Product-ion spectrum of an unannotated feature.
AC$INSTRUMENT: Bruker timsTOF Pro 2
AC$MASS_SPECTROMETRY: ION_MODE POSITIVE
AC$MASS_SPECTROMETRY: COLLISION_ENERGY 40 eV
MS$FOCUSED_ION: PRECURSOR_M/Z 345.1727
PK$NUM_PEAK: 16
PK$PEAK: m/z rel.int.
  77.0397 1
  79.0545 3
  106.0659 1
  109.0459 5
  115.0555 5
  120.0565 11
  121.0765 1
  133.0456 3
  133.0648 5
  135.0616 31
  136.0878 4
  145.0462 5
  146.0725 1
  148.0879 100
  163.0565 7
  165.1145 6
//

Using [M+H]+, the arithmetic 345.1727 - 1.0073 gives 344.1654 Da for M.
54 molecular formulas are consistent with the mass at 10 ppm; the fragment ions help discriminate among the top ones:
C11H21FN10S -0.3 ppm, 100%
C18H21FN4O2 +1.7 ppm, 100%
C15H22F2N4O3 -1.7 ppm, 98%
C11H18F2N10O +6.1 ppm, 100%
The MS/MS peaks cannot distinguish C18H21FN4O2 from C11H21FN10S. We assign C18H21FN4O2 (+1.7 ppm error, RDBE 10).
My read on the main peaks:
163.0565 C10H8FO+, loss of C8H14N4O
145.0462 C10H6F+, loss of C8H16N4O2
135.0616 C9H8F+, loss of C9H14N4O2
109.0459 C7H6F+, loss of C11H16N4O2; fluorobenzyl
79.0545 C6H7+, loss of C12H15FN4O2
So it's c1nnc(C2CC(O)C(CNC(=O)CC=Cc3ccc(F)cc3)C2)[nH]1, which fits C18H21FN4O2.
